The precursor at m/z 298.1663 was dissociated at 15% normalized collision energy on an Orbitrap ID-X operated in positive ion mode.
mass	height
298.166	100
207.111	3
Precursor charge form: [M+H]+. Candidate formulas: C16H19N5O (+0.2 ppm), C16H27NS2 (+1.8 ppm), C13H20FN5O2 (-3.6 ppm), C11H19F4N5 (+4.6 ppm); 9 CHNOPSFCl formulas within 5 ppm. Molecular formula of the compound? C16H19N5O. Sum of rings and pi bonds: 10. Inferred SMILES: c1nn(C)c(N)c1-c1noc(C(C)(C)Cc2ccccc2)n1.
